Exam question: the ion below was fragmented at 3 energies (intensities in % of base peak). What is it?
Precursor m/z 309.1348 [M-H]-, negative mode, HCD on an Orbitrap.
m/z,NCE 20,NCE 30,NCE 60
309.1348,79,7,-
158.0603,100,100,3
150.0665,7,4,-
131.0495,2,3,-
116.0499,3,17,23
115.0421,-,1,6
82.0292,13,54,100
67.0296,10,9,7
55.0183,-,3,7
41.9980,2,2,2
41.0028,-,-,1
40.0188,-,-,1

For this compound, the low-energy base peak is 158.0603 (C10H8NO-) and the high-energy base peak is 82.0292 (C4H4NO-).
{"formula": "C17H18N4O2", "name": "N-[3-(1H-imidazol-1-yl)propyl]-5-methyl-3-phenyl-1,2-oxazole-4-carboxamide", "smiles": "Cc1onc(-c2ccccc2)c1C(=O)NCCCn1ccnc1"}
